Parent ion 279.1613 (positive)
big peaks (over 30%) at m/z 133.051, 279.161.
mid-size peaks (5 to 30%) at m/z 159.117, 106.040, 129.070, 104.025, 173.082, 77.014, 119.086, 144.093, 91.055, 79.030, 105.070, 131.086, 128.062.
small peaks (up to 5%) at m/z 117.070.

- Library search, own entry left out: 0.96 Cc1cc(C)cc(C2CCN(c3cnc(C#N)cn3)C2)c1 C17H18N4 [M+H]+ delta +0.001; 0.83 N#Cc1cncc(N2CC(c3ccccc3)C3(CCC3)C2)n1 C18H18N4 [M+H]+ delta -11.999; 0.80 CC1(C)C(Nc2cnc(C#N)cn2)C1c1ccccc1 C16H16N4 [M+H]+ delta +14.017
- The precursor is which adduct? [M+H]+
- Which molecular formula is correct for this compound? C17H18N4
- For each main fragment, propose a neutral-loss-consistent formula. 159.117 C12H15+; 133.051 C6H5N4+; 129.070 C10H9+; 106.040 C5H4N3+; 104.025 C5H2N3+
- Ring/double-bond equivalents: 11
- Anyone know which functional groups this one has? nitrile; benzene ring; pyrrolidine
- Any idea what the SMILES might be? Cc1ccc(C2CCN(c3cnc(C#N)cn3)C2)c(C)c1
- Which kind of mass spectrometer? Bruker timsTOF Pro 2
- Collision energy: 20/40/60 eV combined
